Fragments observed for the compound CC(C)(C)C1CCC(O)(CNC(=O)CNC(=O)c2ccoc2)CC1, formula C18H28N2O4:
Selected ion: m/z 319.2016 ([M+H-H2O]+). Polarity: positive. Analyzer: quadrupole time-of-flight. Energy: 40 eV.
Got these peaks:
168.1757 ... 12 | 152.0346 ... 8
151.1484 ... 2 | 124.0399 ... 26
109.1015 ... 9 | 95.0861 ... 38
95.0133 ... 100 | 93.0706 ... 4
81.0701 ... 16 | 67.0545 ... 4
